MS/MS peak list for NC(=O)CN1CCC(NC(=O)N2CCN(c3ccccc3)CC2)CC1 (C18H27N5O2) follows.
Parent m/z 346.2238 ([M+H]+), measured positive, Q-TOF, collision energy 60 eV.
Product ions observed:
#m/z (Th)	abundance	Annotation
96.045	4	C5H6NO+
96.081	7	C6H10N+
118.066	4	C8H8N+
120.081	17	C8H10N+
139.087	100	C7H11N2O+
163.123	3	C10H15N2+
Ion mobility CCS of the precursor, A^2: 192.2
